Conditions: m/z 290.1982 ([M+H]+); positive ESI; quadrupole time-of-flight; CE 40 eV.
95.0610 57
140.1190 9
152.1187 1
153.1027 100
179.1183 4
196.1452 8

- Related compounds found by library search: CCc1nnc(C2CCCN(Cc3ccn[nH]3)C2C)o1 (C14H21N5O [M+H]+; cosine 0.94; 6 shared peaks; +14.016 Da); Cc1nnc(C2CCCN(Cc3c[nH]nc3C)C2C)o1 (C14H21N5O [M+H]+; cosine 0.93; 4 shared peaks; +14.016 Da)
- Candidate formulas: C15H23N5O (+2.3 ppm), C13H28N3O2P (-3.4 ppm), C15H31NS2 (+3.9 ppm), C14H28ClN3O (-4.0 ppm), C14H27NO5 (+6.9 ppm); 8 CHNOPSFCl formulas within 10 ppm
- What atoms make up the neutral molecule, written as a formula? C15H23N5O
- Fragment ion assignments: 153.1027 C8H13N2O+; 140.1190 C7H14N3+; 95.0610 C5H7N2+
- How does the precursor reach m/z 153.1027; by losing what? C7H11N3
- Compute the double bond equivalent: 7
- 2D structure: CCc1nnc(C2CCCN(Cc3n[nH]cc3C)C2C)o1
